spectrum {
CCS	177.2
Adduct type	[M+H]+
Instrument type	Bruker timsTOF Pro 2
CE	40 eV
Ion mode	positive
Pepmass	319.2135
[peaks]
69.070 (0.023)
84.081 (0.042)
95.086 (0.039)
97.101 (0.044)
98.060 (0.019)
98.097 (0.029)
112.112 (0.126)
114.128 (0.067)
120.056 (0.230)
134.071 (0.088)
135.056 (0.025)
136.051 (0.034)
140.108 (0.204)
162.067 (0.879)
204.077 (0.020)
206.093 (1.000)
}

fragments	206.093 C10H12N3O2+; 162.067 C8H8N3O+; 120.056 C6H6N3+
formula	C17H26N4O2
rdbe	7
groups	urea, pyridine, morpholine, long alkyl chain
smiles	O=C(Nc1cccnc1N1CCOCC1)N1CCCCCCC1
name	N-[2-(morpholin-4-yl)pyridin-3-yl]azocane-1-carboxamide
